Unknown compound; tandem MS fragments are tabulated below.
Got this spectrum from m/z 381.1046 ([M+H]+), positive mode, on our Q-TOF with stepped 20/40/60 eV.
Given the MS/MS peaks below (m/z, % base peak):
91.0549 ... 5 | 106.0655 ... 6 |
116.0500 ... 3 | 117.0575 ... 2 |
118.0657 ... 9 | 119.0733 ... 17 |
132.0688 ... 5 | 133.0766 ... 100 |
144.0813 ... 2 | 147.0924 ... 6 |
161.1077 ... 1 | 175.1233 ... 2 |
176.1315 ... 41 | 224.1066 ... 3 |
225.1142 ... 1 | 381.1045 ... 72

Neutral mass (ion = [M+H]+): 381.1046 - 1.0073 = 380.0973 Da.
Candidates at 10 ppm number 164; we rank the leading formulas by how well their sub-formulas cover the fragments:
C18H19Cl2FN4 +0.6 ppm, 100%
C19H16F4N2S +0.8 ppm, 100%
C15H16N4O8 +1.3 ppm, 100%
C18H21ClN2O3S +3.1 ppm, 100%
Both C18H21ClN2O3S and C15H16N4O8 annotate the same product ions, yet the formula is C18H21ClN2O3S (+3.1 ppm, RDBE 9).
Going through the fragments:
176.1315 C11H16N2+, loss of C7H6ClO3S
147.0924 C9H11N2+, loss of C9H11ClO3S
133.0766 C8H9N2+, loss of C10H13ClO3S
132.0688 C8H8N2+, loss of C10H14ClO3S
119.0733 C8H9N+, loss of C10H13ClNO3S
118.0657 C8H8N+, loss of C10H14ClNO3S
116.0500 C8H6N+, loss of C10H16ClNO3S
106.0655 C7H8N+, loss of C11H14ClNO3S
91.0549 C7H7+, loss of C11H15ClN2O3S; benzyl/tropylium
Substructures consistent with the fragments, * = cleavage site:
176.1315 *Nc1cccc2c1CN(CCC)C2
147.0924 *CN1Cc2cccc(N*)c2C1
133.0766 *Nc1cccc2c1CN(*)C2
132.0688 *Nc1cccc2c1CN(*)C2
Thus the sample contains 2-chloro-5-methoxy-N-(2-propyl-2,3-dihydro-1H-isoindol-4-yl)benzene-1-sulfonamide (C18H21ClN2O3S), drawn as CCCN1Cc2cccc(NS(=O)(=O)c3cc(OC)ccc3Cl)c2C1.
